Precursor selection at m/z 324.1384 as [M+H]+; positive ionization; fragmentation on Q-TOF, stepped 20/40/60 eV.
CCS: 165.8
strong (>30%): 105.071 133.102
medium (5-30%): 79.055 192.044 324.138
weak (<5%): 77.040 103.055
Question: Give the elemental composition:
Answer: C15H21N3O3S
Question: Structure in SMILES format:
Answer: c1(C)onc(N)c1S(=O)(=O)N(C)C(C)Cc1ccc(C)cc1
